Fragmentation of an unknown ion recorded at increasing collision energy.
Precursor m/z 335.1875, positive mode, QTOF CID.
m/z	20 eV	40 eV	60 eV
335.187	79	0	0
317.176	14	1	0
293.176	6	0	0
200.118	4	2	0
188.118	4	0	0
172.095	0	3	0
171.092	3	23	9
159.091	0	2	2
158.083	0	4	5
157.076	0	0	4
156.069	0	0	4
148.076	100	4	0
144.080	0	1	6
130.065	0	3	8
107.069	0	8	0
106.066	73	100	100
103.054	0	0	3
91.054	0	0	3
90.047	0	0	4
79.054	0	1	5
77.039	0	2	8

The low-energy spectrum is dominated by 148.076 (C9H10NO+), the high-energy spectrum by 106.066 (C7H8N+).
Which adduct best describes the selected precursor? [M+H]+. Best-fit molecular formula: C20H22N4O. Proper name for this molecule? N-{4-[({2-[4-(1H-pyrazol-1-yl)phenyl]ethyl}amino)methyl]phenyl}acetamide. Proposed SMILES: C(Cc1ccc(-n2cccn2)cc1)NCc1ccc(NC(C)=O)cc1.
